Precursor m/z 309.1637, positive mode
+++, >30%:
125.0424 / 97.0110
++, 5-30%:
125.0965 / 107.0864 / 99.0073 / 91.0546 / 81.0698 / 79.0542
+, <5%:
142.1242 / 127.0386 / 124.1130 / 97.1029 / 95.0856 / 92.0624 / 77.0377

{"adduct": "[M+H]+", "candidate_formulas": "C16H24N2O2S (+1.9 ppm), C12H24N2O7 (-6.3 ppm), C13H26Cl2N4 (+9.6 ppm); 28 CHNOPSFCl formulas within 10 ppm", "formula": "C16H24N2O2S", "smiles": "C1(NC(=O)NC(CC)c2cccs2)CCCC2OCCC12", "instrument": "Bruker timsTOF Pro 2", "collision_energy": "40 eV", "ccs": "172.4"}
